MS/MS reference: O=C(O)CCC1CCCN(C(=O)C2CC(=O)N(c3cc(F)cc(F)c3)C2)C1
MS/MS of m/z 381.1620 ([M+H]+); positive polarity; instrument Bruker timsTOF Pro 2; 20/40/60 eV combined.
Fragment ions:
381.1624 ... 0.186 C19H23F2N2O4+
363.1526 ... 0.052 C19H21F2N2O3+
240.1234 ... 0.099 C12H18NO4+
212.1288 ... 0.087
194.1177 ... 0.045 C11H16NO2+
142.0471 ... 0.313 C7H6F2N+
140.1078 ... 1.000 C8H14NO+
96.0813 ... 0.189 C6H10N+
Collision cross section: 186.2
